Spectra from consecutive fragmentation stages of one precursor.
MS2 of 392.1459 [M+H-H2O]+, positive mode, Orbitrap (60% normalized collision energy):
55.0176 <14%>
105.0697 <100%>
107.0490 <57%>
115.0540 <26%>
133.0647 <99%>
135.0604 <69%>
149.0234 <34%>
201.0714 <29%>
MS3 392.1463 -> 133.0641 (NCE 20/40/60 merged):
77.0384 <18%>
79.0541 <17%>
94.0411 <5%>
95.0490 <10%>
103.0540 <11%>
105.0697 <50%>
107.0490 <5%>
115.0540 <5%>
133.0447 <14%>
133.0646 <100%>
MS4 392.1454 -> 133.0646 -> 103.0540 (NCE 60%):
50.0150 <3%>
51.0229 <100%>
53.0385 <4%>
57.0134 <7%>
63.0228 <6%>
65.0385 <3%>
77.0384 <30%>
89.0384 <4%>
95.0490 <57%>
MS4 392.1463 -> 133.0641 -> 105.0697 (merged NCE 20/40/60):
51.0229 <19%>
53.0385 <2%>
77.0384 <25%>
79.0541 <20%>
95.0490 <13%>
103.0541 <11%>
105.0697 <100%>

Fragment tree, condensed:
C24H20F2NO2+ -(C15H11F2NO)-> C9H9O+ -(CH2O)-> C8H7+
C24H20F2NO2+ -(C15H11F2NO)-> C9H9O+ -(CO)-> C8H9+
{"formula": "C24H21F2NO3", "smiles": "O=C1C(CCC(O)c2ccc(F)cc2)C(c2ccc(O)cc2)N1c1ccc(F)cc1", "name": "Ezetimibe"}
